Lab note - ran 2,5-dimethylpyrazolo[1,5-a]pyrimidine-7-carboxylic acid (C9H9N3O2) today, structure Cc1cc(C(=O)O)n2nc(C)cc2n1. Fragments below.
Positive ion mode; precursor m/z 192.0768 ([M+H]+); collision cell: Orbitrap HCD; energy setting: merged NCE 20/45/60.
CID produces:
               m/z Relative intensity
            54.034                  6
            64.018                 15
            81.044                 32
           105.044                 41
           146.071                 45
           192.077                100
